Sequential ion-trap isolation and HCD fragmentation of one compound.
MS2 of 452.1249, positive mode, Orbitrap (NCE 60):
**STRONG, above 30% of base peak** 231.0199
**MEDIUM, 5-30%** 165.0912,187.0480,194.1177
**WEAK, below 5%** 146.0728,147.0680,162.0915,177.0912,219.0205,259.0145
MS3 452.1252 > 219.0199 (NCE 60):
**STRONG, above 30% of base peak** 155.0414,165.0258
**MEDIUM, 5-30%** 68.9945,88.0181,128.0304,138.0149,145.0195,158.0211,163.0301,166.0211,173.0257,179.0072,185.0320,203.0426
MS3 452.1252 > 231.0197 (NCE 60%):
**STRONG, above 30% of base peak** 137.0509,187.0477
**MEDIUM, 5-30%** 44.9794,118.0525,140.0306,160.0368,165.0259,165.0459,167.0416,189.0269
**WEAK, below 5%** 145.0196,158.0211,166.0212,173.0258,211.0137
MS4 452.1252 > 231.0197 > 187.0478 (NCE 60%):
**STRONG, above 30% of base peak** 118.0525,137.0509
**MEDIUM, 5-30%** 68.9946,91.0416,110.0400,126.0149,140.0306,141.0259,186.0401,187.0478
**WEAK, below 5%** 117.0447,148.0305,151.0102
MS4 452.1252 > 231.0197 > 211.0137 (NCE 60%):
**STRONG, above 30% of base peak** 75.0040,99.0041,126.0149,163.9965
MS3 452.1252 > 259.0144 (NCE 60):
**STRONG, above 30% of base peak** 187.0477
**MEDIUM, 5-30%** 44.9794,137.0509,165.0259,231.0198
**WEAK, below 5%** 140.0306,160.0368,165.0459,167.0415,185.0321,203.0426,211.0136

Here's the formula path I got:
C21H21F3N3O3S+ -(C13H15NO3)-> C8H6F3N2S+
C21H21F3N3O3S+ -(C12H15NO3)-> C9H6F3N2S+ -(CS)-> C8H6F3N2+
C21H21F3N3O3S+ -(C12H15NO3)-> C9H6F3N2S+ -(FH)-> C9H5F2N2S+
C21H21F3N3O3S+ -(C11H15NO2)-> C10H6F3N2OS+
Adduct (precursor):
[M+H]+
Predicted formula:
C21H20F3N3O3S
2D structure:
S(CC(=O)N1CCc2cc(OC)c(OC)cc2C1)c1nc(C)cc(C(F)(F)F)c1C#N
